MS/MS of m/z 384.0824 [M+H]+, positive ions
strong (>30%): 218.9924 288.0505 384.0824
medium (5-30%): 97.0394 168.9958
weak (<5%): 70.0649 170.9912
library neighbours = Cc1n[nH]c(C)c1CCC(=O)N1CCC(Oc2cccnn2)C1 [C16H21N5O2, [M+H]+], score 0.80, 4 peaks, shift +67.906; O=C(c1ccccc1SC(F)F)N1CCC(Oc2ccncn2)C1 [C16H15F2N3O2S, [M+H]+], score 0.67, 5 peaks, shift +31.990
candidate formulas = C16H15F2N3O4S (0.0 ppm), C11H18F5N3O2S2 (-2.4 ppm), C19H17N3O2S2 (-2.9 ppm), C19H9N7O3 (-4.1 ppm), C15H20ClF2NO4S (-4.8 ppm); 83 CHNOPSFCl formulas within 5 ppm
formula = C16H15F2N3O4S
diagnostic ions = 70.0649 = pyrrolinium (proline/pyrrolidine immonium)
smiles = O=C(c1ccccc1S(=O)(=O)C(F)F)N1CCC(Oc2cccnn2)C1
instrument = Orbitrap ID-X
collision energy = 15% (normalized)
